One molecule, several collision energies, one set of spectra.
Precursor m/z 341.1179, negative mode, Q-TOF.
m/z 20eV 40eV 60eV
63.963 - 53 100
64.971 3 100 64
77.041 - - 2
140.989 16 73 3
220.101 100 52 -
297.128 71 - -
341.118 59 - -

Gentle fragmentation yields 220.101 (C9H18NO3S-) as the main ion, while stronger fragmentation makes 63.963 (O2S-) the main ion.
- Adduct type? [M-H]-
- Proposed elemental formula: C15H22N2O5S
- Any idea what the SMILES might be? CCCC1(COC)CCCN1S(=O)(=O)c1ccc(C(=O)O)nc1
